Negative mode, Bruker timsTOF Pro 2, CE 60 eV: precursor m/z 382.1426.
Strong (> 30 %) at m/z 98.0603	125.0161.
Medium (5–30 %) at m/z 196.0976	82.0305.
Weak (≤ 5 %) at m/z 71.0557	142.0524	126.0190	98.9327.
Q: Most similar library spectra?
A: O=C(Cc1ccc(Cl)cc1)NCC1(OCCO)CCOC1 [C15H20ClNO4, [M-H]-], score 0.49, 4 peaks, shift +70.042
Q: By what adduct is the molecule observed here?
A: [M+HCOO]-
Q: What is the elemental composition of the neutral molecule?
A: C18H24ClNO3
Q: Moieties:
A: lactone; amide; benzene ring; aryl chloride
Q: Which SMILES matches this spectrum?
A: CC(C)C(C)(Cc1ccc(Cl)cc1)NC(=O)CC1COC(=O)C1
